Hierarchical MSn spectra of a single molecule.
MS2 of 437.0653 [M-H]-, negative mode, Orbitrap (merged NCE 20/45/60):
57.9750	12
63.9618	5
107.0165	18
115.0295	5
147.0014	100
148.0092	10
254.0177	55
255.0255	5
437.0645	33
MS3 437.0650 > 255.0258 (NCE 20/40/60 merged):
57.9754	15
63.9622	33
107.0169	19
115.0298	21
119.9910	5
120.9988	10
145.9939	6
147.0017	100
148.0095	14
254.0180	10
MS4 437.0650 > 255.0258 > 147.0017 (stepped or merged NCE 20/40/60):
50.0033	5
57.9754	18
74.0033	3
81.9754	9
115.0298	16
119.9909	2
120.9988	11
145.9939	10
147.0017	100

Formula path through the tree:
C19H21N2O4S3- -(C9H10O2S)-> C10H11N2O2S2- -(C3H8O2S)-> C7H3N2S-
Assigned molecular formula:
C19H22N2O4S3
Chemotaxonomic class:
Benzene and substituted derivatives / Sulfanilides
Structure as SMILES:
CCCS(=O)(=O)c1nc2ccc(NS(=O)(=O)Cc3cc(C)ccc3C)cc2s1
What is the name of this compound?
1-(2,5-DIMETHYLPHENYL)-N-[2-(PROPANE-1-SULFONYL)-1,3-BENZOTHIAZOL-6-YL]METHANESULFONAMIDE
